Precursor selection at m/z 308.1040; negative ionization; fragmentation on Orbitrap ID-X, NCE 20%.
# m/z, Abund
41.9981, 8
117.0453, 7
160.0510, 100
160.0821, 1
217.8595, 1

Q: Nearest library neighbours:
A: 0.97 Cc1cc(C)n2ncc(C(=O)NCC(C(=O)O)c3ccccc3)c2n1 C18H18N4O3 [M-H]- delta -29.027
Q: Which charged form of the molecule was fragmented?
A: [M-H]-
Q: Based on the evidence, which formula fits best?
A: C17H15N3O3
Q: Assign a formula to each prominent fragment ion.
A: 160.0510 C8H6N3O-, 117.0453 C7H5N2-, 41.9981 CNO-
Q: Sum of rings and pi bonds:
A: 12
